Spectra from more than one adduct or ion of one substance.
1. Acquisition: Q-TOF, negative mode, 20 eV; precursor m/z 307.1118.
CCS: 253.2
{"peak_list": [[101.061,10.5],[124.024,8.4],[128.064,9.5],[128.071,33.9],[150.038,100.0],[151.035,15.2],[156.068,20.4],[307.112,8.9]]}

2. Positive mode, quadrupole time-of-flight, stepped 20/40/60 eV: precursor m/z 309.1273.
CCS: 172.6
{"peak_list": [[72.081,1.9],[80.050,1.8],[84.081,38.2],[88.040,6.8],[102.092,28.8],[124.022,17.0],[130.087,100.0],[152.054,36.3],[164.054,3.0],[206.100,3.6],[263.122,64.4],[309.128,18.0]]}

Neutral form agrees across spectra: 308.1191 from 307.1118 as [M-H]-; 308.1200 from 309.1273 as [M+H]+.
What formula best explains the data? C15H20N2O3S. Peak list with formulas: from the [M+H]+ precursor, 263.122 C14H19N2OS+; 152.054 C8H10NS+; 130.087 C6H12NO2+; 102.092 C5H12NO+; 84.081 C5H10N+. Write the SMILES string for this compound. CCCC(NCC(=O)N1CCSc2ccccc21)C(=O)O. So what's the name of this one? 2-{[2-(3,4-dihydro-2H-1,4-benzothiazin-4-yl)-2-oxoethyl]amino}pentanoic acid.
